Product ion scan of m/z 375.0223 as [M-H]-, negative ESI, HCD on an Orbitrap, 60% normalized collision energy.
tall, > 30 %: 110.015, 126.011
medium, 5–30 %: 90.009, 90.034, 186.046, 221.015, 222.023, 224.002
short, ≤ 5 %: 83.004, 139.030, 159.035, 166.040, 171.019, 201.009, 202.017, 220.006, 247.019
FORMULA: C17H11Cl2FN4O
SMILES: O=C(Nc1ccccc1Cl)c1ccc(Nc2nc(Cl)ncc2F)cc1
